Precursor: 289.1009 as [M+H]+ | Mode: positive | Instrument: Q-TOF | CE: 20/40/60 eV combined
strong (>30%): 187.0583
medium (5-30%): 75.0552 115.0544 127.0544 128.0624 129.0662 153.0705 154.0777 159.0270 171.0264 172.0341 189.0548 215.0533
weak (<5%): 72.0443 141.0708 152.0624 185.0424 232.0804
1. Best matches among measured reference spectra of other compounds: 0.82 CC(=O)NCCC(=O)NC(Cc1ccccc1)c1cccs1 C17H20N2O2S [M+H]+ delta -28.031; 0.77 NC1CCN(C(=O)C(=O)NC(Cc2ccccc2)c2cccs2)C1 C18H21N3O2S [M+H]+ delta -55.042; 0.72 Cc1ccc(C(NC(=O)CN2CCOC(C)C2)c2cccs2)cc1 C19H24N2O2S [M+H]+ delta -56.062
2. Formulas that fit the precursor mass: C15H16N2O2S (+1.3 ppm), C13H21O3PS (-4.4 ppm), C16H17O3P (+7.3 ppm), C13H15F3N2S (+9.8 ppm); 45 CHNOPSFCl formulas within 10 ppm
3. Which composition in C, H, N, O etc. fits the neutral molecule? C15H16N2O2S
4. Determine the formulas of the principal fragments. 187.0583 C12H11S+; 172.0341 C11H8S+; 171.0264 C11H7S+; 159.0270 C10H7S+; 129.0662 C5H9N2O2+; 128.0624 C10H8+; 127.0544 C10H7+; 75.0552 C2H7N2O+
5. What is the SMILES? CNC(=O)NC(=O)C(C)Sc1ccc2ccccc2c1
